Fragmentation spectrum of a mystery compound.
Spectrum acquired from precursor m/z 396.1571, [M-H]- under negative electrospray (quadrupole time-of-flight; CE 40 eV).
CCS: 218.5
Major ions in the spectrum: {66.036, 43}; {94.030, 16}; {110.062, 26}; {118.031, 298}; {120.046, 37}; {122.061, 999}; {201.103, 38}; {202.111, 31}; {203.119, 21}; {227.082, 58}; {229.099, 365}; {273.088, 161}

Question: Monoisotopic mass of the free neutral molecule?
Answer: 397.1638
Question: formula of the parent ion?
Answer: C21H22N3O5-
Question: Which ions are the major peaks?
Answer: 229.099 C13H13N2O2-; 122.061 C7H8NO-; 118.031 C7H4NO-
Question: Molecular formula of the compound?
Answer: C21H23N3O5
Question: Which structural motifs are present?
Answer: carboxylic acid, amide, benzene ring, piperidine
Question: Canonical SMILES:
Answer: N1(C(=O)c2ccc(NC(=O)c3noc4c3CCCC4)cc2)CCC(C(=O)O)CC1
